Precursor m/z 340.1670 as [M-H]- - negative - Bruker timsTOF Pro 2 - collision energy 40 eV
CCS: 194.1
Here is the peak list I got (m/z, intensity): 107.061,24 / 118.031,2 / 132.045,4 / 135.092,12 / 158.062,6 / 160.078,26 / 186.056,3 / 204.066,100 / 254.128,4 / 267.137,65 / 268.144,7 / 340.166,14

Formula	C19H23N3O3
Smiles	Cc1ncc(C(=O)Nc2ccc(CC(C)C(=O)O)cc2)c(C(C)C)n1
